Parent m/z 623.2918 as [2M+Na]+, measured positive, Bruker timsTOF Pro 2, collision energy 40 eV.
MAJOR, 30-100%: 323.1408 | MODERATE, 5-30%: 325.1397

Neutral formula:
C14H24N2O3S
What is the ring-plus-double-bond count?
4
